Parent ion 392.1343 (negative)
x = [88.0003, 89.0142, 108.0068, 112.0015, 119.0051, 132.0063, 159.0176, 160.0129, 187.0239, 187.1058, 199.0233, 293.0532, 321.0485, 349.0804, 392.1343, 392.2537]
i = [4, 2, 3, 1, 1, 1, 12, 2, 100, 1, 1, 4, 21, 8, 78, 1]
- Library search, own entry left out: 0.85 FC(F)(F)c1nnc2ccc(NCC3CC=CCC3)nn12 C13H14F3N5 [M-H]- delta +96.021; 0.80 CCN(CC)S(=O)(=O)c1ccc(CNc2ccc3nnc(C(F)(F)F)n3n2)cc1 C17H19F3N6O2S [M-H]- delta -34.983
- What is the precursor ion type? [M-H]-
- Write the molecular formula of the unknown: C18H18F3N5O2
- Top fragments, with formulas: 349.0804 C15H10F3N5O2-, 187.0239 C6H2F3N4-
- What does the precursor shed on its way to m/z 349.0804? C3H7
- Structure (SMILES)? CC(C)C(Nc1ccc2nnc(C(F)(F)F)n2n1)c1ccc2c(c1)OCCO2
- Instrument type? Bruker timsTOF Pro 2
- Collision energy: 20/40/60 eV combined
- Collision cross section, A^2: 189.6
